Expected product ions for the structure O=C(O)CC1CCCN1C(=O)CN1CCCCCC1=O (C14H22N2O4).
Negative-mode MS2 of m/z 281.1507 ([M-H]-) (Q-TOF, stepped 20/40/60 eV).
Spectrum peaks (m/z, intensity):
73.0407 0.03, 126.0923 0.02, 128.0722 0.14, 141.1033 0.15, 169.0993 0.08
237.1612 1.00, 281.1511 0.31
Collision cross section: 170.2
